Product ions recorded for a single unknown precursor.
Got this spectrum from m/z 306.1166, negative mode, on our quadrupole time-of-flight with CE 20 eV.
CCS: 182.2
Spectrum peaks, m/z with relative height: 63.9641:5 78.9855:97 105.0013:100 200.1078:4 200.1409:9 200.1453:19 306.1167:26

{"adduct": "[M-H-H2O]-", "formula": "C16H23NO4S", "smiles": "CC(NC(=O)CS(=O)(=O)CCO)c1ccc2c(c1)CCCC2"}
